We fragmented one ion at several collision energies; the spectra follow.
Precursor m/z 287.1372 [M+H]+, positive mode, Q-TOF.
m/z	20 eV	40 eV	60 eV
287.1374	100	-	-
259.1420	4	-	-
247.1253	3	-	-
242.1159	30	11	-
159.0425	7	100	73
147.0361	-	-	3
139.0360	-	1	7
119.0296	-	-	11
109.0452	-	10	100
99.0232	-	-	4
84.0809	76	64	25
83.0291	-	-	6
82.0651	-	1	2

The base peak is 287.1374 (C14H18F3N2O+) when the collision energy is low and 109.0452 (C7H6F+) when it is high.
{"fragments": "242.1159 C13H15F3N+; 159.0425 C8H6F3+; 119.0296 C8H4F+; 109.0452 C7H6F+; 84.0809 C5H10N+", "formula": "C14H17F3N2O", "smiles": "O=C1NCCCCC1NCc1ccccc1C(F)(F)F"}
